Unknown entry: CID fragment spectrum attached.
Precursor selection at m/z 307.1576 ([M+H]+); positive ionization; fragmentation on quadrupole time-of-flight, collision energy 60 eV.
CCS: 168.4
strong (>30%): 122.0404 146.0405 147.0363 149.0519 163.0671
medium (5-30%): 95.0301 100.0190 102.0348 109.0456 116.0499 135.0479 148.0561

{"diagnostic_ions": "109.0456 = fluorobenzyl", "formula": "C15H19FN4O2", "rdbe": "8", "groups": "amide, tertiary amine, aniline nitrogen, nitrile, benzene ring, morpholine, aryl fluoride", "smiles": "CN(CC(N)=O)CC1CN(c2cccc(F)c2C#N)CCO1", "name": "2-({[4-(2-cyano-3-fluorophenyl)morpholin-2-yl]methyl}(methyl)amino)acetamide"}
